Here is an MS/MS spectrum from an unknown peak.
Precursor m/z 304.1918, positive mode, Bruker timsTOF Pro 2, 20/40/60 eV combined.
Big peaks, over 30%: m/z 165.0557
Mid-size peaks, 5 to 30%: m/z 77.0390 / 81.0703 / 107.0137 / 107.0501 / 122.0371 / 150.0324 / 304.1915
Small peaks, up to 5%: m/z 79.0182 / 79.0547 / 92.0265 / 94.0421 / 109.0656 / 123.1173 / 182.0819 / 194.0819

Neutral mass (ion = [M+H-H2O]+): 304.1918 + 17.0033 = 321.1951 Da.
There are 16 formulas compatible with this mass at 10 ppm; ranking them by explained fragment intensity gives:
C18H27NO4 +3.4 ppm, 100%
C11H27N7O2S +1.2 ppm, 93%
C12H28N5O3P +6.6 ppm, 93%
C13H28ClN5O2 +6.0 ppm, 85%
C18H27NO4 accounts for the largest share of fragment intensity and is selected (+3.4 ppm, RDBE 6).
Formulas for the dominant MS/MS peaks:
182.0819 C9H12NO3+, loss of C9H14
165.0557 C9H9O3+, loss of C9H17N
122.0371 C7H6O2+, loss of C11H20NO
107.0501 C7H7O+, loss of C11H19NO2
92.0265 C6H4O+, loss of C12H22NO2
81.0703 C6H9+, loss of C12H17NO3
77.0390 C6H5+, loss of C12H21NO3; phenyl
The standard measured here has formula C18H27NO4 and structure COc1ccc(OC)c(C(=O)NCC(C)(O)C2CCCCC2)c1.
